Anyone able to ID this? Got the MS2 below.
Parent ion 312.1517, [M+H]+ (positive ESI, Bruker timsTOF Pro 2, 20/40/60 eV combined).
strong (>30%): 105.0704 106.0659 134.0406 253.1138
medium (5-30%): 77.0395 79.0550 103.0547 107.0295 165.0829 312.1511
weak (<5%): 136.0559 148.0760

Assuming [M+H]+, what neutral mass results? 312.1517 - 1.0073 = 311.1444 Da.
Candidates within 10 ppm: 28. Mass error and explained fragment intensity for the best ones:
C15H19F2N3O2 -0.4 ppm, 100%
C18H18FN3O +3.3 ppm, 100%
C11H15F2N9 +8.3 ppm, 99%
C15H19F2N3O2 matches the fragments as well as C18H18FN3O; still, the formula is C18H18FN3O (+3.3 ppm, RDBE 11).
MS2 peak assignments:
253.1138 C16H14FN2+, loss of C2H5NO
165.0829 C9H10FN2+, loss of C9H9NO
134.0406 C8H5FN+, loss of C10H14N2O
107.0295 C7H4F+, loss of C11H15N3O
105.0704 C8H9+, loss of C10H10FN3O
Pieces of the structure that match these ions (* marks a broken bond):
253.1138 *C(c1ccccc1)N(C)Cc1ccc(F)c(C#N)c1
165.0829 *N(C)Cc1ccc(F)c(C#N)c1
134.0406 *Cc1ccc(F)c(C#N)c1
107.0295 *Cc1ccc(F)c(*)c1
Annotation: CN(Cc1ccc(F)c(C#N)c1)C(CC(N)=O)c1ccccc1, C18H18FN3O
Note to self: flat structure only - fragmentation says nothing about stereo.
